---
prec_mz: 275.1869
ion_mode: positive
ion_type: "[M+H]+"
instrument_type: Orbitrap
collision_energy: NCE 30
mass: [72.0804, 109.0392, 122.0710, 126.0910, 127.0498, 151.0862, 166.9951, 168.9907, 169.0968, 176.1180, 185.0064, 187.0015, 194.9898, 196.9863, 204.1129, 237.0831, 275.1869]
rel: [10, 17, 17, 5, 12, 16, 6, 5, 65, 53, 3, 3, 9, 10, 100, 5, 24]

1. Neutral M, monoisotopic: 274.1794
2. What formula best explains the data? C15H22N4O
3. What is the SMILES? Cc1ccnc(N2CCC(C(=O)N3CCCC3)CC2)n1
